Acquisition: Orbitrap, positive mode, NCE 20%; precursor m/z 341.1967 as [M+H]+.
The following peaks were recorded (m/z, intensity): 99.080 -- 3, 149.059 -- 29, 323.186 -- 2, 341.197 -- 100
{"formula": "C19H24N4O2", "precursor_ion": "C19H25N4O2+", "fragments": "149.059 C9H9O2+", "smiles": "CCOc1ccc(C(=O)NCc2ccnc(N3CCCCC3)n2)cc1"}
